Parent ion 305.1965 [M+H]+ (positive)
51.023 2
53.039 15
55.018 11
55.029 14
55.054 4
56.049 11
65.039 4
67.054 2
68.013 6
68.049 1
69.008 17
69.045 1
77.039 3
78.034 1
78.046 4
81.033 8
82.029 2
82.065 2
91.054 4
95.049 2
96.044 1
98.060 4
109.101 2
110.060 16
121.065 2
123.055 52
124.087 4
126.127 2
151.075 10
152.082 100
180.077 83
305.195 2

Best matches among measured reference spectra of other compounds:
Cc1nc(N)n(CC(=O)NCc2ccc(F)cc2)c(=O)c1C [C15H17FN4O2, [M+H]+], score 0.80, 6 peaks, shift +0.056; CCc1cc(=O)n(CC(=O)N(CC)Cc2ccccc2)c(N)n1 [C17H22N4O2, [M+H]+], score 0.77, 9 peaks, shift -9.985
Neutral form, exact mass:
304.1899
Which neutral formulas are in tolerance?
C11H25ClN8 (+0.5 ppm), C16H24N4O2 (-2.3 ppm), C9H24N10S (-4.6 ppm); 7 CHNOPSFCl formulas within 5 ppm
Neutral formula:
C16H24N4O2
Which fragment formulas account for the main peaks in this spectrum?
180.077 C8H10N3O2+, 152.082 C7H10N3O+, 123.055 C6H7N2O+, 110.060 C6H8NO+, 53.039 C4H5+
Which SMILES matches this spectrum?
CCc1cc(=O)n(CC(=O)NCCC2=CCCCC2)c(N)n1
Which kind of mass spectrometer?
Orbitrap ID-X, MSn scans merged into one pseudo-MS2
CE:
NCE 20/30/40/60 merged
